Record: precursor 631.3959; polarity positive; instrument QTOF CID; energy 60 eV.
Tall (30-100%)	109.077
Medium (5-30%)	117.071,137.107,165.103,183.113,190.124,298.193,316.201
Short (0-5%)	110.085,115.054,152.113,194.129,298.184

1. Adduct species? [2M+H]+
2. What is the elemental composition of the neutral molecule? C18H25N3O2
3. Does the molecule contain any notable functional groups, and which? amide, alcohol, benzene ring, pyrazole
4. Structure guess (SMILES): OC(CNC(=O)C(C)Cc1c(C)n[nH]c1C)Cc1ccccc1
5. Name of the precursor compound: 3-(3,5-dimethyl-1H-pyrazol-4-yl)-N-(2-hydroxy-3-phenylpropyl)-2-methylpropanamide
